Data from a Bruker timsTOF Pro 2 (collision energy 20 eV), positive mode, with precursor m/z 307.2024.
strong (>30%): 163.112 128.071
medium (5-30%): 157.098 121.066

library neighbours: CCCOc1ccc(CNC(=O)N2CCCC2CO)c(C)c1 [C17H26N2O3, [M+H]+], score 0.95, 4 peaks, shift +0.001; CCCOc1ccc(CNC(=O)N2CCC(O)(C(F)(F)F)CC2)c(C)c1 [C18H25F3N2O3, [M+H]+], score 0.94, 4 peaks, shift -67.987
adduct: [M+H]+
formula: C17H26N2O3
smiles: CCCOc1ccc(CNC(=O)N(C)C2CCOC2)c(C)c1
name: 3-methyl-1-[(2-methyl-4-propoxyphenyl)methyl]-3-(oxolan-3-yl)urea
